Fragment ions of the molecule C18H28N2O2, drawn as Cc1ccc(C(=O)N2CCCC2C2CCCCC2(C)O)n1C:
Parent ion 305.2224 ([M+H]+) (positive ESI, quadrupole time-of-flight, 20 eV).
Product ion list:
[122.0609,100][C7H8NO+] [191.1186,46][C11H15N2O+] [287.2120,49][C18H27N2O+] [305.2213,4][C18H29N2O2+]
